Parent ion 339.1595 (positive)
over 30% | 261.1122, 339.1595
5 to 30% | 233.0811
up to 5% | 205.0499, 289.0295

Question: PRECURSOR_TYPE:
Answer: [M+H]+
Question: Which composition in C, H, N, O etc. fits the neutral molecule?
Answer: C21H22O4
Question: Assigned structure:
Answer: CCOc1ccc2c(C)c(Cc3ccccc3)c(=O)oc2c1OCC
Question: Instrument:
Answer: Orbitrap ID-X
Question: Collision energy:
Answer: NCE 20
